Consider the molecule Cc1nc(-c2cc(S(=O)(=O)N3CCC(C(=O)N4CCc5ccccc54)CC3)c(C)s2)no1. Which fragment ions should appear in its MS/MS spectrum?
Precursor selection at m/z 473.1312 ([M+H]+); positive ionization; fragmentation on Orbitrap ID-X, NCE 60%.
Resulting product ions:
     Ion m/z    Intensity
=========================
     51.0228            5
     58.9949            7
     78.0337            9
     82.0649           29
     83.0728            4
     84.0806            5
     93.0446            5
     98.0599            5
    110.0058           14
    119.0729            6
    120.0806           34
    137.0167           35
    138.0008           17
    153.0115            4
    153.9956            4
    179.0275           21
    195.0223           79
    197.0379            6
    207.0336           16
    242.9895          100
